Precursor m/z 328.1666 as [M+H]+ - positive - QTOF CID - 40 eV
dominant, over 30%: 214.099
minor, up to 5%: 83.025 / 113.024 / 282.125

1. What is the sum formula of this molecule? C18H21N3O3
2. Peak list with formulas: 214.099 C12H12N3O+
3. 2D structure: CCOC(=O)C1(C(=O)Nc2cc(-c3ccccc3C)nn2C)CC1
